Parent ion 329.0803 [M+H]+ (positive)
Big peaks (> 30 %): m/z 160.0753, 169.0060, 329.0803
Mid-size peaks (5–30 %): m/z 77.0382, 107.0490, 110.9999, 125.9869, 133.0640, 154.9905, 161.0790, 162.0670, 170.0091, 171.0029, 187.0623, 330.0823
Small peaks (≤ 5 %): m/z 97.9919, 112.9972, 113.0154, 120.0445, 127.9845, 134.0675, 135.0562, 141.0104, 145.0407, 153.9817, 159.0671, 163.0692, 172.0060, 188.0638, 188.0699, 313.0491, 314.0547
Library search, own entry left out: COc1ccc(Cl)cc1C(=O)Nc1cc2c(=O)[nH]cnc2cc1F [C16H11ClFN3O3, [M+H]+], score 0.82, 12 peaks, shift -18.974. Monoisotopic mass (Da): 328.0727. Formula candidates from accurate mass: C16H13ClN4O2 (+1.0 ppm), C11H18F2N2O3S2 (+1.0 ppm), C10H14F2N2O8 (+3.7 ppm), C16H15F3O2S (-4.5 ppm); 93 CHNOPSFCl formulas within 10 ppm. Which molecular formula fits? C16H13ClN4O2. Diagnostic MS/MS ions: 77.0382 = phenyl. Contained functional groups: amide, methoxy, benzene ring, aryl chloride. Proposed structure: COc1cc(Cl)ccc1C(=O)Nc1ccc(-c2nnc[nH]2)cc1. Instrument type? Bruker timsTOF Pro 2. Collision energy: stepped 20/40/60 eV. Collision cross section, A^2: 183.7.
